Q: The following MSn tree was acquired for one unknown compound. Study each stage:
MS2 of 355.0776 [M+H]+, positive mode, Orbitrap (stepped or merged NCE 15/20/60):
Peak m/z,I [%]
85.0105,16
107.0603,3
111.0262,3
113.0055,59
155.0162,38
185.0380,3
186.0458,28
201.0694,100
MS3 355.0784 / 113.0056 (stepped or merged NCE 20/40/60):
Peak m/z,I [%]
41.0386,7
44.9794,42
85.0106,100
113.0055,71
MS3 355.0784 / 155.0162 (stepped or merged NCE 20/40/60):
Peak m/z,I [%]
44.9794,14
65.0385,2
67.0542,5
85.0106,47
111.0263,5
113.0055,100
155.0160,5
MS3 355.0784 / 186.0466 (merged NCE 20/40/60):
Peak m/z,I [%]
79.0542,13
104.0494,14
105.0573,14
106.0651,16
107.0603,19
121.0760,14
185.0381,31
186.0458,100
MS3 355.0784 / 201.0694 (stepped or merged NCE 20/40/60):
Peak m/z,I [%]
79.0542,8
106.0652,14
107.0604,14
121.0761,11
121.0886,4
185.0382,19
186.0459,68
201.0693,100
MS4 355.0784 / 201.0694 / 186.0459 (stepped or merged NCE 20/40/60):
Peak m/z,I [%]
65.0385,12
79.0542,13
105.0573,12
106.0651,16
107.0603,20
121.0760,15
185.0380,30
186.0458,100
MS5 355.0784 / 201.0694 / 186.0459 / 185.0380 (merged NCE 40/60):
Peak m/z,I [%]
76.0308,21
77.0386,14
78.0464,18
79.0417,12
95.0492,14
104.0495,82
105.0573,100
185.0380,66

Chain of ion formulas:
C15H19N2O4S2+, minus C10H14N2O3S gives C5H5OS+
C15H19N2O4S2+, minus C8H12N2O2S gives C7H7O2S+
C15H19N2O4S2+, minus C7H6O2S gives C8H13N2O2S+, minus CH3 gives C7H10N2O2S+, minus H gives C7H9N2O2S+
What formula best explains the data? C15H18N2O4S2. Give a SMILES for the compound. CN(C)c1cccc(S(=O)(=O)NC(CC(=O)O)c2cccs2)c1.
